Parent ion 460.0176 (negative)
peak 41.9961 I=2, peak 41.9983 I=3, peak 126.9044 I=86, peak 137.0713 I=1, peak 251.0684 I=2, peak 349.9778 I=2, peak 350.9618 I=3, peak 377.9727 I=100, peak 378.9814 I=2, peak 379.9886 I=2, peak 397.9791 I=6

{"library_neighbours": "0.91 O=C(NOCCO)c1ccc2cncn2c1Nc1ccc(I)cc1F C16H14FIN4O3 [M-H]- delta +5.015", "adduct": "[M-H]-", "formula": "C16H17FIN3O4", "precursor_ion": "C16H16FIN3O4-", "fragments": "397.9791 C14H10FIN3O2-, 377.9727 C14H9IN3O2-, 126.9044 I-, 41.9983 CNO-", "groups": "amide; alcohol; aniline nitrogen; benzene ring; pyridine; aryl fluoride", "smiles": "Cc1cc(C(=O)NOCCO)c(Nc2ccc(I)cc2F)n(C)c1=O", "instrument": "Orbitrap ID-X", "collision_energy": "30% (normalized)"}
